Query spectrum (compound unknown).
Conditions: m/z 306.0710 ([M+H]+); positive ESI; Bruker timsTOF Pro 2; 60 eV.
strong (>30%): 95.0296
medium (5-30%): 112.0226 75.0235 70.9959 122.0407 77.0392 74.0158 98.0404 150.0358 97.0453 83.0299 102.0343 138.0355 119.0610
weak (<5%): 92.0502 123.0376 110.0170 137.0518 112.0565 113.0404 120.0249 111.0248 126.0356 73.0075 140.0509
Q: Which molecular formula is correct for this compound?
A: C14H12FN3O2S
Q: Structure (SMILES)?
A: Cc1nc(Cc2nc(COc3cccc(F)c3)no2)cs1
